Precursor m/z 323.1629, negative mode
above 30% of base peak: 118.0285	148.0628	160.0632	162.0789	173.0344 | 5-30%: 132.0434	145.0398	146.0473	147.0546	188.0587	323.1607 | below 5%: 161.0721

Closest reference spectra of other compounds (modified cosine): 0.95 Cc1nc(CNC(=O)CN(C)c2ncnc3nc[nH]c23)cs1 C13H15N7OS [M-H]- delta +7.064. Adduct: [M-H]-. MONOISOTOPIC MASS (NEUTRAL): 324.1699. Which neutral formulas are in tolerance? C17H20N6O (+1.0 ppm), C15H25N4O2P (-4.1 ppm), C19H29ClS (+7.2 ppm); 34 CHNOPSFCl formulas within 10 ppm. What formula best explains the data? C17H20N6O. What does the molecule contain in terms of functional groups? amide; benzene ring; imidazole; pyrimidine. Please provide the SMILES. CC(CNC(=O)CN(C)c1ncnc2nc[nH]c12)c1ccccc1. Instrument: Bruker timsTOF Pro 2. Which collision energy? 40 eV. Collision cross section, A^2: 173.0.
